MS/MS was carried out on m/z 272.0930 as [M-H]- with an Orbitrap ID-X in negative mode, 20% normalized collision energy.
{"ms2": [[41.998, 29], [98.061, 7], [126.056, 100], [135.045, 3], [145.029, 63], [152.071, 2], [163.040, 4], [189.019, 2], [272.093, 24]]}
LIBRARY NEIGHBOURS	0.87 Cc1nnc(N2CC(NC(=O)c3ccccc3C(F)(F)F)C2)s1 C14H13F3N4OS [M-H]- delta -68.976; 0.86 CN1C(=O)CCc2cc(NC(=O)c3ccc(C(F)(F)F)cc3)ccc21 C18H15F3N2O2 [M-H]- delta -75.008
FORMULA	C15H15NO4
PRECURSOR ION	C15H14NO4-
GROUPS	amide; alcohol; benzene ring
SMILES	O=C(NCC1(O)CCC1)c1cc(=O)c2ccccc2o1
NAME	N-[(1-hydroxycyclobutyl)methyl]-4-oxo-4H-chromene-2-carboxamide
